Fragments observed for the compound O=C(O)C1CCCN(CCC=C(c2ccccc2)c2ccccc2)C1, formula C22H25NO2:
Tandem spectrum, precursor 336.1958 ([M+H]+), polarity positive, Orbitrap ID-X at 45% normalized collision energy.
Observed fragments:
(91.054,0.60)(C7H7+) (128.062,0.05)(C10H8+) (129.070,1.00)(C10H9+) (142.086,0.03)(C7H12NO2+) (168.102,0.03) (181.101,0.02)(C14H13+)
